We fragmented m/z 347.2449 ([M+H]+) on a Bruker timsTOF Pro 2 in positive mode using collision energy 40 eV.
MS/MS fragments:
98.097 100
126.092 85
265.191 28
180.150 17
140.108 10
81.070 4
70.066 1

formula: C19H30N4O2
smiles: CC(=O)NC(C(=O)N1CCCCC1Cn1cc(C)cn1)C1CCCC1
